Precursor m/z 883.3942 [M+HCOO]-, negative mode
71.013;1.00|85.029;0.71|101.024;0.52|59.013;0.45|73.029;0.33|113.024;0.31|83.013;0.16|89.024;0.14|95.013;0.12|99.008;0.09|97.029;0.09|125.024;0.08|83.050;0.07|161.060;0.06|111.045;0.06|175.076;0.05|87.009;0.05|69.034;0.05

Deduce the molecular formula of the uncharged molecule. C42H62O17. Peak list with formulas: 101.024 C4H5O3-; 85.029 C4H5O2-; 73.029 C3H5O2-; 71.013 C3H3O2-; 59.013 C2H3O2-. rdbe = 12. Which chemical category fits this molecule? Organooxygen compounds / Carbohydrates and carbohydrate conjugates. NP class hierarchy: Terpenoids; Steroids. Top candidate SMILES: O1C23CCC4CC(OC5CC(OC)C(OC6OC(COC7OC(CO)C(O)C(O)C7O)C(O)C(O)C6O)C(C)O5)CCC4(C)C2CCC2(C)C(C4=CC(=O)OC4)=CCC123. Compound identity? Dehydroadynerigenin beta-neritrioside. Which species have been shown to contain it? Nerium oleander. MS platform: Orbitrap ID-X. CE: NCE 60.
